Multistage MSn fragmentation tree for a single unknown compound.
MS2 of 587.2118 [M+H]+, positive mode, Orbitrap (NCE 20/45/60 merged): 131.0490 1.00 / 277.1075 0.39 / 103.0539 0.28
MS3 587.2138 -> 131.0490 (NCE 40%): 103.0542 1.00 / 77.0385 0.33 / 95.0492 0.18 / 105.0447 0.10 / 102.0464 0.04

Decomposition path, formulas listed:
C30H35O12+ -(C21H28O11)-> C9H7O+
Question: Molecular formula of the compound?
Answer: C30H34O12
Question: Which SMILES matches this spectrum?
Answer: CC1OC(OCC2OC(OC(=O)C=Cc3ccccc3)C(O)C(O)C2O)C(O)C(OC(=O)C=Cc2ccccc2)C1O
